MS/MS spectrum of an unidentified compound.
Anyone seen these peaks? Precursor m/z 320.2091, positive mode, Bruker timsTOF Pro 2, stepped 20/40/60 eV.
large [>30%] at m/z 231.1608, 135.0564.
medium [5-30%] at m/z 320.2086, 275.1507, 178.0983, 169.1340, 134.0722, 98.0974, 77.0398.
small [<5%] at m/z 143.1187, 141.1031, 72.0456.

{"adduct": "[M+H]+", "neutral_losses": "C2H7N (dimethylamine or ethylamine) to 275.1507", "formula": "C16H25N5O2", "smiles": "CN(C)C(=O)N1CCN(C(=O)c2cc(C3CC3)[nH]n2)C(C)(C)C1", "name": "4-(5-cyclopropyl-1H-pyrazole-3-carbonyl)-N,N,3,3-tetramethylpiperazine-1-carboxamide"}
